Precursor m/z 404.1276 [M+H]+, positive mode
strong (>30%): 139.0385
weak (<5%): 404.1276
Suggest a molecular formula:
C19H21N3O5S
Looking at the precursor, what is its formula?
C19H22N3O5S+
Which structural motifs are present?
ester, methoxy, thioether, pyridine, furan, pyrimidine
What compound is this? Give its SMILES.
c1(SCc2ccc(C(=O)OC)o2)c(CCC)cnc2c1c(=O)n(C)c(=O)n2C
Instrument:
Orbitrap ID-X
Which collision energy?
NCE 15%
